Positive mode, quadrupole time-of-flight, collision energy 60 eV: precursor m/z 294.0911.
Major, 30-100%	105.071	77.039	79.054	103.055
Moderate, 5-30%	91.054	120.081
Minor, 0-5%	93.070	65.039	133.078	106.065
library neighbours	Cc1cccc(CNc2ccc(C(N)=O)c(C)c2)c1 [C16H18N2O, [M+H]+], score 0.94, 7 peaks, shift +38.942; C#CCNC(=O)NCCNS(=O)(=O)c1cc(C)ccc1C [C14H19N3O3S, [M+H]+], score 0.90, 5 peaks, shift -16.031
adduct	[M+H]+
neutral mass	293.0834
formula	C13H15N3O3S
smiles	Cc1cccc(CS(=O)(=O)Nc2noc(C3CC3)n2)c1
